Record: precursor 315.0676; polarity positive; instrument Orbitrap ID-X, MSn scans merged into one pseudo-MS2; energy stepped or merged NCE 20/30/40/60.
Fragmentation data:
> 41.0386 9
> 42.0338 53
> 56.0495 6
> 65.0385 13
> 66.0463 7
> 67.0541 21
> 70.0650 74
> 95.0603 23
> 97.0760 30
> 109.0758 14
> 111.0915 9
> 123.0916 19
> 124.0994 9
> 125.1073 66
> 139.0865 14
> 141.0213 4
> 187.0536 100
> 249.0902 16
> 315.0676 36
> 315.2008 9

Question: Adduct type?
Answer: [M+H]+
Question: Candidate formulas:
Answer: C18H7FN4O (-0.2 ppm), C12H15ClN4O2S (-0.3 ppm), C6H14ClF3N4O5 (-0.5 ppm), C15H8F2N4O2 (-3.8 ppm); 40 CHNOPSFCl formulas within 5 ppm
Question: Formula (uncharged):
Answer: C12H15ClN4O2S
Question: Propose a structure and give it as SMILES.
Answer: CCn1nc(C)c(S(=O)(=O)Nc2ncccc2Cl)c1C
